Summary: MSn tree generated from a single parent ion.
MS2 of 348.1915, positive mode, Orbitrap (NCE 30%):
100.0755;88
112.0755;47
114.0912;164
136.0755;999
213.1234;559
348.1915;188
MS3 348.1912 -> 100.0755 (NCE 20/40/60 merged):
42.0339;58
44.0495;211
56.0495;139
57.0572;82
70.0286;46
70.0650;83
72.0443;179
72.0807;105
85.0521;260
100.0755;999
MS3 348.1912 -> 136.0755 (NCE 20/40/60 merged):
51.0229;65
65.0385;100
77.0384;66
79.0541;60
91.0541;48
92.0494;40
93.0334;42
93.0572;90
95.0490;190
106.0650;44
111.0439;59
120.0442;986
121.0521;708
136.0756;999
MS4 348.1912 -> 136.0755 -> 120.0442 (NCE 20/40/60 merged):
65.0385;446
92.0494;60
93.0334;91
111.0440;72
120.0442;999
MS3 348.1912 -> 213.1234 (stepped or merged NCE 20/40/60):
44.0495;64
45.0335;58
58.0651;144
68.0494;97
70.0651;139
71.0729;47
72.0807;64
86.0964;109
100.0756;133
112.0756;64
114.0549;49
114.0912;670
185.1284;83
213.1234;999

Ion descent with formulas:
C18H26N3O4+ -(C13H16N2O3)-> C5H10NO+
C18H26N3O4+ -(C10H16N2O3)-> C8H10NO+ -(CH4)-> C7H6NO+
C18H26N3O4+ -(C8H9NO)-> C10H17N2O3+
1. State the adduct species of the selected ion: [M+H]+
2. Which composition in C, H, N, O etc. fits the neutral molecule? C18H25N3O4
3. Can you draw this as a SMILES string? COc1ccccc1N1CC(C(=O)NCC2CN(C)CCO2)CC1=O
